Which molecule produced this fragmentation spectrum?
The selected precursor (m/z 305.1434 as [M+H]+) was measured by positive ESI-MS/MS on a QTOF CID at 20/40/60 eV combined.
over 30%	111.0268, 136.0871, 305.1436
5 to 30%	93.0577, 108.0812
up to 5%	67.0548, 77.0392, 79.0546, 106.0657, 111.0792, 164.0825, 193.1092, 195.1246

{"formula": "C15H20N4OS", "smiles": "c1cc(C)c(CN(C)C(=O)C2CCc3nnn(C)c3C2)s1"}
